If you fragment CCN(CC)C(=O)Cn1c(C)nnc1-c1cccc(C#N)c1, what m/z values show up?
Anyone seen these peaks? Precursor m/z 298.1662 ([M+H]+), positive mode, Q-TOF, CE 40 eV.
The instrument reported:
#1 72.045 (4) = C3H6NO+
#2 72.081 (100) = C4H10N+
#3 86.097 (51) = C5H12N+
#4 114.092 (7) = C6H12NO+
#5 129.045 (11)
#6 156.056 (4) = C9H6N3+
#7 197.084 (6) = C11H9N4+
#8 225.077 (6) = C12H9N4O+
#9 298.167 (2) = C16H20N5O+
